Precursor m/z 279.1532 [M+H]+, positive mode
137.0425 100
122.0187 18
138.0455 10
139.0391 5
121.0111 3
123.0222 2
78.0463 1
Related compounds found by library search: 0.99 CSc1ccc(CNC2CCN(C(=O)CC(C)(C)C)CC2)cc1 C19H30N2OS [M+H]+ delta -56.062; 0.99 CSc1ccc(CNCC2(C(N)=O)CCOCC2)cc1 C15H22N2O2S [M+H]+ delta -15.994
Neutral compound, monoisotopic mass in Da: 278.1453
Formulas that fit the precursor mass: C12H23FN2O2S (-1.8 ppm), C15H22N2OS (+2.3 ppm), C20H19F (-4.2 ppm), C8H19FN8S (+7.8 ppm), C17H20F2O (-8.3 ppm); 18 CHNOPSFCl formulas within 10 ppm
Which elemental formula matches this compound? C15H22N2OS
Which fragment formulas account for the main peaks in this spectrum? 137.0425 C8H9S+, 122.0187 C7H6S+
Molecular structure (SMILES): CSc1ccc(CN(C)CCC(=O)NC2CC2)cc1
Instrument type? Bruker timsTOF Pro 2
CE: 40 eV
Collision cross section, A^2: 169.9
